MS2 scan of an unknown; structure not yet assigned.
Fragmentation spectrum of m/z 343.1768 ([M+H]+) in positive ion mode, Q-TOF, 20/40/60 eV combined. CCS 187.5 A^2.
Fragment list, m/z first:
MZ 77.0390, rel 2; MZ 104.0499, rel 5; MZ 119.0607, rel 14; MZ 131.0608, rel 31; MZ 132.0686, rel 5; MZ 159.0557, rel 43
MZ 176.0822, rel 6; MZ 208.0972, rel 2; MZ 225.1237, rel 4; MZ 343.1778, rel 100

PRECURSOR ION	C18H23N4O3+
FORMULA	C18H22N4O3
SMILES	O=C(Cn1cnc2ccccc21)NC1CCC(=O)NC1C1CCCO1
